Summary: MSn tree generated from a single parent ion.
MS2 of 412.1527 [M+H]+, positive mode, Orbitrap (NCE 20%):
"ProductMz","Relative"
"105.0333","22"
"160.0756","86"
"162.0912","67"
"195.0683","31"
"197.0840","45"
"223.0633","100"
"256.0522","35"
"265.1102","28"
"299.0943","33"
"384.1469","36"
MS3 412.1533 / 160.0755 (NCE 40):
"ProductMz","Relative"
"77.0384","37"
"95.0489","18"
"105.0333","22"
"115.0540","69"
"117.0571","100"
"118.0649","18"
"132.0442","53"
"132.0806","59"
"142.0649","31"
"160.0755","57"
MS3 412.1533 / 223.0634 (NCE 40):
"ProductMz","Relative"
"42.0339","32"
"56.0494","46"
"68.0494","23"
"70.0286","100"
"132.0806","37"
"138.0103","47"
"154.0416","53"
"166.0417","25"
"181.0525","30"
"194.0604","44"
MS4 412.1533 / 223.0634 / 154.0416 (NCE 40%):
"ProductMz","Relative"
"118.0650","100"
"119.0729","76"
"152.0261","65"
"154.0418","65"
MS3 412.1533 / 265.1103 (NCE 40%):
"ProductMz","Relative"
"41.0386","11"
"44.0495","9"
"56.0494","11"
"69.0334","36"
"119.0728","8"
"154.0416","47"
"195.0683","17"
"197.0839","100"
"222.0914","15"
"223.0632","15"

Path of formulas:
C21H23ClN5O2+, minus C10H11N3O gives C11H12ClN2O+, minus C3H3NO gives C8H9ClN+
C21H23ClN5O2+, minus C7H5N3O gives C14H18ClN2O+
{"formula": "C21H22ClN5O2", "smiles": "CCC(C(=O)N1CCN(c2cccc(Cl)c2)CC1)n1nnc2ccccc2c1=O", "name": "3-(1-{[4-(3-chlorophenyl)-1-piperazinyl]carbonyl}propyl)-1,2,3-benzotriazin-4(3H)-one"}
